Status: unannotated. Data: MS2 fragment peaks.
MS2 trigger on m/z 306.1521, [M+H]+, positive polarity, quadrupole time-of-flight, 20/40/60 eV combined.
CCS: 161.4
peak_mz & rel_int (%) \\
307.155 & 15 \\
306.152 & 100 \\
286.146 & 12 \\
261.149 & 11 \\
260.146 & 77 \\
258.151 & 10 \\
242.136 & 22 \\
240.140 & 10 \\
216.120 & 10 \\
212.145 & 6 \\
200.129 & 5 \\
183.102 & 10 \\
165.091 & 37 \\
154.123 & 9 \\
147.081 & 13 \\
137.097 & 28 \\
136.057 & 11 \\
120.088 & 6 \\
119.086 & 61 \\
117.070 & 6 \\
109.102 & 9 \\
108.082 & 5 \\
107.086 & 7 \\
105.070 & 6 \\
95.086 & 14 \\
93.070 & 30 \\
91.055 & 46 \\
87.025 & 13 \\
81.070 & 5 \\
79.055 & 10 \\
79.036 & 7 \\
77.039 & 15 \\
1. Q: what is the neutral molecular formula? C14H21F2NO4
2. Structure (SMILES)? CCC(F)(F)C(=O)N1CCC(C2CCC(C(=O)O)O2)CC1
3. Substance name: (2R,5S)-5-[1-(2,2-difluorobutanoyl)piperidin-4-yl]oxolane-2-carboxylic acid
